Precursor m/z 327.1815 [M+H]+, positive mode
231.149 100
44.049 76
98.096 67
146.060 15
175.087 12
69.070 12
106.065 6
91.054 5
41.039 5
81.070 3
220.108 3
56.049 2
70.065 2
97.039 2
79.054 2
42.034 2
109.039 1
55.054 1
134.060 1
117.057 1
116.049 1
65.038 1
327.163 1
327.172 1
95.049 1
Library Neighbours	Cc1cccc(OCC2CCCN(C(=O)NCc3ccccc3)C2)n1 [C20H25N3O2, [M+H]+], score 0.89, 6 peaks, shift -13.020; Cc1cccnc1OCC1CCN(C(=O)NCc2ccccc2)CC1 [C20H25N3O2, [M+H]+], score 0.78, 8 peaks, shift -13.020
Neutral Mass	326.1743
Candidate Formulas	C18H22N4O2 (-0.2 ppm), C14H27FO7 (+0.4 ppm), C13H23ClN8 (+2.5 ppm); 17 CHNOPSFCl formulas within 5 ppm
Formula	C18H22N4O2
Smiles	Cc1ccc(NC(=O)N2CCCC(COc3ncccn3)C2)cc1
Instrument	Orbitrap ID-X, MSn scans merged into one pseudo-MS2
Collision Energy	NCE 15/20/40/60 merged
